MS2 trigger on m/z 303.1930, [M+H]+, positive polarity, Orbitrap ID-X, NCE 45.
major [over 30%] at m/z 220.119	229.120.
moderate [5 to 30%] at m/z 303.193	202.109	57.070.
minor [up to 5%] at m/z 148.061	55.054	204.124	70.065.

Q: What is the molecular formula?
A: C15H22N6O
Q: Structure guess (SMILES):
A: CC(C)CNC(=O)c1nc(N2CCCC2)c2cnn(C)c2n1
